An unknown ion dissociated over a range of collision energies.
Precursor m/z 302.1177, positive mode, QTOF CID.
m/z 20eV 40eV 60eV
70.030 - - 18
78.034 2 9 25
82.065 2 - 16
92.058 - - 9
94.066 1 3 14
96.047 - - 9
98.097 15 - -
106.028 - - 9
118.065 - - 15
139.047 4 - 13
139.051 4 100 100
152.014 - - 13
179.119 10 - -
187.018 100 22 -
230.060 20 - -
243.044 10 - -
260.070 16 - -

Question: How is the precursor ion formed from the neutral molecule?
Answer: [M+H]+
Question: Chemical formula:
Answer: C12H19N3O4S
Question: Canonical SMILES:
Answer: Cn1cc(S(=O)(=O)N(CCO)C2CCC2)cc1C(N)=O
